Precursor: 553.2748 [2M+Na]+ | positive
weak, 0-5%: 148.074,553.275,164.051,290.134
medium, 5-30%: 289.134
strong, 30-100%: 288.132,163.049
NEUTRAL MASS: 265.1426
FORMULA: C13H19N3O3
RDBE: 6
SMILES: Cc1cc(C(=O)N2CCCCC2CC(=O)O)nn1C
NAME: 2-[1-(1,5-dimethyl-1H-pyrazole-3-carbonyl)piperidin-2-yl]acetic acid
INSTRUMENT: Bruker timsTOF Pro 2
COLLISION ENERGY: stepped 20/40/60 eV
CCS: 229.3
